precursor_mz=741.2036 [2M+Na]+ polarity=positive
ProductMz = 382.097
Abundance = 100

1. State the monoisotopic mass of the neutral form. 359.1070
2. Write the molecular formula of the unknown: C21H14FN3O2
3. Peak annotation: 382.097 C21H14FN3NaO2+
4. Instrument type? Bruker timsTOF Pro 2
5. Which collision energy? 20/40/60 eV combined
6. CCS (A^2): 261.8
